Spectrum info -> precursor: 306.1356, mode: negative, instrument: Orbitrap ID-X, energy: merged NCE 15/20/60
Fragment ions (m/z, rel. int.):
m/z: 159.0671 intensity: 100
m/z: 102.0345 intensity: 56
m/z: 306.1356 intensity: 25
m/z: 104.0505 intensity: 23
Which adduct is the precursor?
[M-H]-
What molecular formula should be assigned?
C17H17N5O
Determine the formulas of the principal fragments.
159.0671 C8H7N4-, 104.0505 C7H6N-, 102.0345 C7H4N-
Which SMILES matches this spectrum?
CC(NC(=O)Cn1nnc(-c2ccccc2)n1)c1ccccc1
